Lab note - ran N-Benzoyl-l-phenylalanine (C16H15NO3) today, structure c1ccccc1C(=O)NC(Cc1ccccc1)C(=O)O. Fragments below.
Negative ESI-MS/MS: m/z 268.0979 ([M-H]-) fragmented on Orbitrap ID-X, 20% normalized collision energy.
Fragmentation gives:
91.0547:105[C7H7-] 120.0448:241[C7H6NO-] 132.0447:84[C8H6NO-] 133.0526:21[C8H7NO-] 147.0443:107[C9H7O2-] 224.1071:609[C15H14NO-] 268.0968:999[C16H14NO3-]
